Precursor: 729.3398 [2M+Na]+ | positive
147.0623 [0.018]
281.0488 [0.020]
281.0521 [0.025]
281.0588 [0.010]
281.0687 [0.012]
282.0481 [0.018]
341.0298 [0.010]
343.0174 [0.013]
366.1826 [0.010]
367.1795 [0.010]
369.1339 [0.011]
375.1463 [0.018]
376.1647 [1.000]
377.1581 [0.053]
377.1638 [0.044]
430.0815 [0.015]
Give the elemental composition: C20H23N3O3. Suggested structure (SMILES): COc1ccc(CCNC(=O)NC2CCN(c3ccccc3)C2=O)cc1. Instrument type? Bruker timsTOF Pro 2. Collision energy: 20/40/60 eV combined. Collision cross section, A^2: 251.3.
